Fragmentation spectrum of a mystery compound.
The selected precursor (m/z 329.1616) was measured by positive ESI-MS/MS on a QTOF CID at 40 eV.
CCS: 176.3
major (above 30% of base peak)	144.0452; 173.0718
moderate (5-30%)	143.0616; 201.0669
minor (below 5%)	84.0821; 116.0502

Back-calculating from [M+H]+, 329.1616 - 1.0073 yields a neutral mass of 328.1543 Da.
formula_candidates=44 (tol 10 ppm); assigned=C17H20N4O3; error=+2.4 ppm; rdbe=10
Breaking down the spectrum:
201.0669 C11H9N2O2+, loss of C6H12N2O
173.0718 C10H9N2O+, loss of C7H12N2O2
144.0452 C9H6NO+, loss of C8H15N3O2
143.0616 C9H7N2+, loss of C8H14N2O3
Substructure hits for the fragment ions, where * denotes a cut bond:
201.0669 *C(=O)Cn1c(C)nc2ccccc2c1=O
173.0718 *Cn1c(C)nc2ccccc2c1=O
Final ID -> Cc1nc2ccccc2c(=O)n1CC(=O)N1CCCNC(=O)C1C | C17H20N4O3
